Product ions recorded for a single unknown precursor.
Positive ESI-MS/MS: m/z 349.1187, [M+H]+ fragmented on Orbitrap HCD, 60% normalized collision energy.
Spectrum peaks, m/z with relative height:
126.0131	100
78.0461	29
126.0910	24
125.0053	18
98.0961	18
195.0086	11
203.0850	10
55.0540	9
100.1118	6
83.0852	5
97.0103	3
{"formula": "C15H19F3N2O2S", "groups": "amide; benzene ring; trifluoromethyl", "smiles": "C1CCCCN(C(=O)CN=S(=O)(c2ccccc2)C(F)(F)F)C1"}
